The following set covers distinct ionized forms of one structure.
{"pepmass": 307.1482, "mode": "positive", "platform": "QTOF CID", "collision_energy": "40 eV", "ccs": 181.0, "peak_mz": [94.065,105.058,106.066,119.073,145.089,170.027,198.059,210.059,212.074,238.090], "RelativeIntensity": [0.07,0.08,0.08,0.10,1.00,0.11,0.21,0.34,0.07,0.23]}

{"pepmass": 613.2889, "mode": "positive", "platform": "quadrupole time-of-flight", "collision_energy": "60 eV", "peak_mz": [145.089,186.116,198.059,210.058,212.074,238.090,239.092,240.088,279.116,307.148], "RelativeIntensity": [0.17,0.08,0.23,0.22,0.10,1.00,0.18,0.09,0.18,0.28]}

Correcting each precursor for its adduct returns 306.1409 from 307.1482 as [M+H]+, 306.1408 from 613.2889 as [2M+H]+.
1. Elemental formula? C16H22N2O2S
2. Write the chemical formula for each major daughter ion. from the [2M+H]+ precursor, 307.148 C16H23N2O2S+; 279.116 C14H19N2O2S+; 238.090 C12H16NO2S+; 210.058 C10H12NO2S+; 198.059 C9H12NO2S+
3. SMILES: CCS(=O)(=O)c1ccc(N2CCC(N3CC=CC3)C2)cc1
